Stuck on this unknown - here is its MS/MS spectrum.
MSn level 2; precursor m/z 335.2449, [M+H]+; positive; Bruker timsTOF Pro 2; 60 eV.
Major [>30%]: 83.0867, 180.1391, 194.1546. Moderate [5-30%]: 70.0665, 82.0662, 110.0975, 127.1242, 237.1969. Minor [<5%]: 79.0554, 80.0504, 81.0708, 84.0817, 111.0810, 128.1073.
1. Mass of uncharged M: 334.2369
2. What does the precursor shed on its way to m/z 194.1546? C6H11N3O
3. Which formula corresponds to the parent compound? C18H30N4O2
4. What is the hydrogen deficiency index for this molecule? 6
5. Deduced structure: CCc1nnc(C(C)N2CCC(NC(=O)C3CCCCC3)CC2)o1
